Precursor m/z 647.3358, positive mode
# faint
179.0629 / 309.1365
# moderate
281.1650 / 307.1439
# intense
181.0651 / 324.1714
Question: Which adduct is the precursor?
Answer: [2M+H]+
Question: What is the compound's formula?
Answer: C19H21N3O2
Question: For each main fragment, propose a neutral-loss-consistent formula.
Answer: 324.1714 C19H22N3O2+; 307.1439 C19H19N2O2+; 281.1650 C18H21N2O+; 181.0651 C13H9O+
Question: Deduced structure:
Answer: NC(=O)N1CCCN(C(=O)c2ccc(-c3ccccc3)cc2)CC1
Question: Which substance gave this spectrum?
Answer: 4-{[1,1'-biphenyl]-4-carbonyl}-1,4-diazepane-1-carboxamide
Question: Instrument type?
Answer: Bruker timsTOF Pro 2
Question: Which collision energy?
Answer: stepped 20/40/60 eV
Question: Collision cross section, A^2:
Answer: 249.2
